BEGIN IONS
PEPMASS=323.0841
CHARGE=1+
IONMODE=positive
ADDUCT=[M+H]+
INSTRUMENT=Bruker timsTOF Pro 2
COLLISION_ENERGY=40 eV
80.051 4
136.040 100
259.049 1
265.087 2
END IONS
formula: C15H12F2N2O4
smiles: Cc1ccc(C(=O)NC(C(=O)O)c2cc(F)ccc2F)c(=O)[nH]1
